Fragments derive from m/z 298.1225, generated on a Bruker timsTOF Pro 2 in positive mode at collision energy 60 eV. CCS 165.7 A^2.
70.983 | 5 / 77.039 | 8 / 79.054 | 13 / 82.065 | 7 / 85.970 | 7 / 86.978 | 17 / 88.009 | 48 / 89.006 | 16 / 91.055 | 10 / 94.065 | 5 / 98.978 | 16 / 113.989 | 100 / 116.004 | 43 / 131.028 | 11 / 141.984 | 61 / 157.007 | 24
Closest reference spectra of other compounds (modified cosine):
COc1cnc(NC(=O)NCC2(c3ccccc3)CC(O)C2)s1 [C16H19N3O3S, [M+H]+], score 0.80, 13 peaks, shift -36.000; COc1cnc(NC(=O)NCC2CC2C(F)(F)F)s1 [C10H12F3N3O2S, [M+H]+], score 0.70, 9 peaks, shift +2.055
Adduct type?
[M+H]+
Neutral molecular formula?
C13H19N3O3S
Which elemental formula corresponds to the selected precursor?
C13H20N3O3S+
Give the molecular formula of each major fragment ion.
157.007 C5H5N2O2S+; 141.984 C4H2N2O2S+; 131.028 C4H7N2OS+; 116.004 C3H4N2OS+; 113.989 C3H2N2OS+; 98.978 C3HNOS+; 88.009 C2H4N2S+; 79.054 C6H7+
Mass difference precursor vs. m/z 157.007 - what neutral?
C8H15NO
Notes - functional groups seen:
methoxy; urea; thiazole
Compound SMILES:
C1CCC(C2(NC(=O)Nc3ncc(OC)s3)CC2)OC1
